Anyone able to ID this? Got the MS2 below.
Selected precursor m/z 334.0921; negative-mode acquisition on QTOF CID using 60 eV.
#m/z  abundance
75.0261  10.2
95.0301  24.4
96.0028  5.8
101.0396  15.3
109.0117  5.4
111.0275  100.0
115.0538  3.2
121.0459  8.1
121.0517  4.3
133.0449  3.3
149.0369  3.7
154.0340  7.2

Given [M-H]-, one obtains M = 334.0921 + 1.0073 = 335.0994 Da.
69 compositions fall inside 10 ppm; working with C17H18FNO3S (+0.7 ppm; RDBE 9).
Proposed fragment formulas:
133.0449 C9H6F-, loss of C8H11NO3S
121.0459 C8H6F-, loss of C9H11NO3S
115.0538 C9H7-, loss of C8H10FNO3S
111.0275 C6H7S-, loss of C11H10FNO3
109.0117 C6H5S-, loss of C11H12FNO3
101.0396 C8H5-, loss of C9H12FNO3S
96.0028 C5H4S-, loss of C12H13FNO3
95.0301 C6H4F-, loss of C11H13NO3S
Rough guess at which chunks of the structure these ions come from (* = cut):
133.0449 *CC(*)Cc1cccc(F)c1
121.0459 *C(*)Cc1cccc(F)c1
111.0275 *c1cc(C)sc1C
109.0117 *c1cc(C)sc1C
Everything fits Cc1cc(C(=O)NCC(Cc2cccc(F)c2)C(=O)O)c(C)s1, a C17H18FNO3S molecule.
